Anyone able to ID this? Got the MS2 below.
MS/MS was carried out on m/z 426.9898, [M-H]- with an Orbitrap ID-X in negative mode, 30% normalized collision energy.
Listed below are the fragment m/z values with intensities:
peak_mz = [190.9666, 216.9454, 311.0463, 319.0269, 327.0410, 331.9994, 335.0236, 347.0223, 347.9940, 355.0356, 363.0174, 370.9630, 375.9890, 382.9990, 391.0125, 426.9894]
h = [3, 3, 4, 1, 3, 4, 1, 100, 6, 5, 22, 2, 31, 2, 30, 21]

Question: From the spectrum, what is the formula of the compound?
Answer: C19H15Cl3O5
Question: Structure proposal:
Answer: CC=C(C)c1c(Cl)c(O)c(C)c2c1Oc1c(Cl)c(O)c(Cl)c(C)c1C(=O)O2
Question: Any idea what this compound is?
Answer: Ustin
Question: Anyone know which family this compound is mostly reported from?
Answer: Trichocomaceae
